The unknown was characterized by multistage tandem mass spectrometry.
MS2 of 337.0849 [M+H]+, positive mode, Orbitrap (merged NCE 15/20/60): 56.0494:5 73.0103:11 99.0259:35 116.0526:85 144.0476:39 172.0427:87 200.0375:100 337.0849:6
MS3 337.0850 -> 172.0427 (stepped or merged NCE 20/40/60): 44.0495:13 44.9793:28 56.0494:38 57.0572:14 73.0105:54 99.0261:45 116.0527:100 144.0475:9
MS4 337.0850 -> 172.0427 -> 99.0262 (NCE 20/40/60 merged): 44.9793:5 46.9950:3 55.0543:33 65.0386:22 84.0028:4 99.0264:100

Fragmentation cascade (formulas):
C15H17N2O5S+ -(C8H7NO3)-> C7H10NO2S+ -(C2H3NO2)-> C5H7S+
Formula: C15H16N2O5S
Smiles: c12cc(NC(=O)CN3C(=O)C(C)SC(C)C3=O)ccc1OCO2
